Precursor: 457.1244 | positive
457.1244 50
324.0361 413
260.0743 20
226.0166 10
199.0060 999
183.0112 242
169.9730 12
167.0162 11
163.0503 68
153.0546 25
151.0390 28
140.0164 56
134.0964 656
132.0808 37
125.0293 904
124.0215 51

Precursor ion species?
[M+H]+
Best-fit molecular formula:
C23H24N2O4S2
Propose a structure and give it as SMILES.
O=S(=O)(NCC(c1ccsc1)N1CCc2ccccc2C1)c1ccc2c(c1)OCCO2
MS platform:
Orbitrap ID-X
Collision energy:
NCE 30%
